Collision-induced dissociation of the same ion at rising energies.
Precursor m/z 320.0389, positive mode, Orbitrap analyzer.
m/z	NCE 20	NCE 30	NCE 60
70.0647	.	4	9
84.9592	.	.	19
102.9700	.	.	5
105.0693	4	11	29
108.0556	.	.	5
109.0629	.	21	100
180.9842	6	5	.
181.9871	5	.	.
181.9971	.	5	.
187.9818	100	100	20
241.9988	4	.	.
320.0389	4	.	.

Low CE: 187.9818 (C5H7BrN3+) most intense. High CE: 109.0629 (C5H7N3+) most intense.
ADDUCT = [M+H]+
FRAGMENTS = 187.9818 C5H7BrN3+; 109.0629 C5H7N3+; 105.0693 C8H9+
FORMULA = C14H14BrN3O
SMILES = Cc1ccccc1CC(=O)N1CCn2ncc(Br)c21
